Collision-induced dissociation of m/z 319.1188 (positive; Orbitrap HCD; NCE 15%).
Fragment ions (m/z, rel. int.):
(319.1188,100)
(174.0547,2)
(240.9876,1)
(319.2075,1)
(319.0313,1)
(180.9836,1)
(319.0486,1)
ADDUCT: [M+H]+
FORMULA: C18H14N4O2
RDBE: 14
GROUPS: imide, benzene ring, pyridine, pyrazole
NAME: 2-{2-[3-(pyridin-3-yl)-1H-pyrazol-1-yl]ethyl}-2,3-dihydro-1H-isoindole-1,3-dione
SMILES: C1(=O)c2ccccc2C(=O)N1CCn1ccc(-c2cccnc2)n1
